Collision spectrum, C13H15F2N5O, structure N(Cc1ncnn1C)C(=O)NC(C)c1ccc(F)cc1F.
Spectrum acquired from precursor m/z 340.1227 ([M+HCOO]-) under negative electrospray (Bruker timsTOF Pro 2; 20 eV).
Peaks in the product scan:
136.063 <67>, 148.057 <2>, 231.104 <49>, 274.112 <8>, 294.118 <100>
